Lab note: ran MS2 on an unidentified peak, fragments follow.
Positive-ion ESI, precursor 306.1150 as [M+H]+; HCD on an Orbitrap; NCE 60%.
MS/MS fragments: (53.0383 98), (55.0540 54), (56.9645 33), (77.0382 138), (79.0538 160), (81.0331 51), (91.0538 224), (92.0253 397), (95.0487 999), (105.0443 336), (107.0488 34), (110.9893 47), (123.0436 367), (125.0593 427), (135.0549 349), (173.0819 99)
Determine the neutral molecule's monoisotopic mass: 305.1086. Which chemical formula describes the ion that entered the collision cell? C16H20NO3S+. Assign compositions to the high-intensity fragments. 95.0487 C6H7O+; 92.0253 C6H4O+; 91.0538 C7H7+. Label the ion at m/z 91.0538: C7H7+. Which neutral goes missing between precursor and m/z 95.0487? C10H13NO2S. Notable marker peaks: 91.0538 = benzyl/tropylium; 77.0382 = phenyl. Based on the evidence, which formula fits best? C16H19NO3S. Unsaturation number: 8. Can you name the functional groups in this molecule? methoxy; sulfonamide; benzene ring. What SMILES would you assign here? COc1ccc(S(=O)(=O)NCCCc2ccccc2)cc1.
